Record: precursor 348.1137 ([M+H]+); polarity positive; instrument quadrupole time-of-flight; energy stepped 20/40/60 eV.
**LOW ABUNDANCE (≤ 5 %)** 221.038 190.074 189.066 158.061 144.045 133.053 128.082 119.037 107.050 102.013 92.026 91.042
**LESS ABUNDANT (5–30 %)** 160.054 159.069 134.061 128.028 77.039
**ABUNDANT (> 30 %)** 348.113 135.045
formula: C15H17N5O3S
fragments: 160.054 C5H10N3OS+, 128.028 C4H6N3S+, 77.039 C6H5+
diagnostic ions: 77.039 = phenyl
smiles: COCCn1cnnc1SCc1noc(-c2ccc(OC)cc2)n1
